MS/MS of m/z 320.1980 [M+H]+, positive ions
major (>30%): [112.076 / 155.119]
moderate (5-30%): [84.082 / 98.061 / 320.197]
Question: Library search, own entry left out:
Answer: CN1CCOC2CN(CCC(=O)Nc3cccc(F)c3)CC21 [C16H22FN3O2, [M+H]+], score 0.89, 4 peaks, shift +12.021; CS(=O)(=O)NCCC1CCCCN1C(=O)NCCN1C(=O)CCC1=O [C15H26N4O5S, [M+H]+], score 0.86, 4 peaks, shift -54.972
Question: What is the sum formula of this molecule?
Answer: C17H25N3O3
Question: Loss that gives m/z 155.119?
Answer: C9H11NO2
Question: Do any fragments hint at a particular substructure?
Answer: 84.082 = tetrahydropyridinium (piperidine type)
Question: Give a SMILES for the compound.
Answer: COc1cccc(NC(=O)CCN(C)C2CCC(=O)N(C)C2)c1
Question: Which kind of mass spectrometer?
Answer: Bruker timsTOF Pro 2
Question: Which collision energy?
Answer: 20/40/60 eV combined
Question: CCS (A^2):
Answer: 182.6
